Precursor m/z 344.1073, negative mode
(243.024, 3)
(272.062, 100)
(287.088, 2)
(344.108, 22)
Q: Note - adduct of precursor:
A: [M-H]-
Q: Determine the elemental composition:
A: C17H19N3O3S
Q: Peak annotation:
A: 272.062 C14H12N2O2S-; 243.024 C12H7N2O2S-
Q: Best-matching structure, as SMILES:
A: CCSc1ccc(C(=O)Nc2ccc(OCC(=O)NC)cc2)cn1
Q: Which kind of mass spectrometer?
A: Bruker timsTOF Pro 2
Q: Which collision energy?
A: 20 eV
Q: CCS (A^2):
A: 207.2
